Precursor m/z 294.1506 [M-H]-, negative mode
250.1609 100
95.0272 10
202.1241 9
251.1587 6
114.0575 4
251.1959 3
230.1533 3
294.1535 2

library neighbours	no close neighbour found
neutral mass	295.1584
formula	C16H22FNO3
smiles	CCCC1(CO)CCN(C(C(=O)O)c2ccccc2F)C1
instrument	Bruker timsTOF Pro 2
collision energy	20 eV
ccs	179.8
